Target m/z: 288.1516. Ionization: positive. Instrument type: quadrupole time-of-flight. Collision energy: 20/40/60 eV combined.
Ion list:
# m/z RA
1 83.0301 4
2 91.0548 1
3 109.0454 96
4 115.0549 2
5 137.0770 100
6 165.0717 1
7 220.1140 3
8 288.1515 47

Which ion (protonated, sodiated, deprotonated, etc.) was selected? [M+H]+
What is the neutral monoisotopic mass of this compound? 287.1434
Formula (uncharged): C16H18FN3O
How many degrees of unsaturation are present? 9
Canonical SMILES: CC(C)(C(=O)N1CC(n2ccnc2)C1)c1ccccc1F
